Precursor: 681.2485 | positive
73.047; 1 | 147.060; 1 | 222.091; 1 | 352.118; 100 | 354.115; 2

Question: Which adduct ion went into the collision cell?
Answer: [2M+Na]+
Question: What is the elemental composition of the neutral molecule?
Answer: C16H16FN5O2
Question: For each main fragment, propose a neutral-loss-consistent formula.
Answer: 352.118 C16H16FN5NaO2+
Question: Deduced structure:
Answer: CN(C(=O)c1nccnc1N)C1CCN(c2ccccc2F)C1=O
Question: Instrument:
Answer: Bruker timsTOF Pro 2
Question: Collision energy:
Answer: 40 eV
Question: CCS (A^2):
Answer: 242.6
